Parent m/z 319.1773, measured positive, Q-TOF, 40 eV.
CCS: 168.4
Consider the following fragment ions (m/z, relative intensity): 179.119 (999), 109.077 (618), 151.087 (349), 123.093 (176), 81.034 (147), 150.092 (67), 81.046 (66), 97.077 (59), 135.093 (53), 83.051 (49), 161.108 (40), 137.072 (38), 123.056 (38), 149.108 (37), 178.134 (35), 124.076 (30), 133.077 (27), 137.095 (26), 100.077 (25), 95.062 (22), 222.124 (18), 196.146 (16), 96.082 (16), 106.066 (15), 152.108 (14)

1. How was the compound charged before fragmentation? [M+H]+
2. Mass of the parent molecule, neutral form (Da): 318.1692
3. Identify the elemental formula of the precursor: C16H23N4O3+
4. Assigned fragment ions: 179.119 C10H15N2O+, 151.087 C8H11N2O+, 123.093 C7H11N2+, 109.077 C6H9N2+, 81.034 C5H5O+
5. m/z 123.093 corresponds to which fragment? C7H11N2+
6. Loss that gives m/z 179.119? C6H8N2O2
7. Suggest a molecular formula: C16H22N4O3
8. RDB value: 8
9. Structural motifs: urea; furan; pyrazole
10. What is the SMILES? CCn1cc(C2OCCCC2NC(=O)NCc2ccco2)cn1
